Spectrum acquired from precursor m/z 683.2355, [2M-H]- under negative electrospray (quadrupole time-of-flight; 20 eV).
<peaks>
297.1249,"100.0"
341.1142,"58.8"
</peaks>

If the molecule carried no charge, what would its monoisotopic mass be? 342.1216
What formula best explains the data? C18H18N2O5
Fragment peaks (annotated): 341.1142 C18H17N2O5-; 297.1249 C17H17N2O3-
Output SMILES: Cc1coc(CC(=O)O)c1C(=O)Nc1cccc(NC(=O)C2CC2)c1
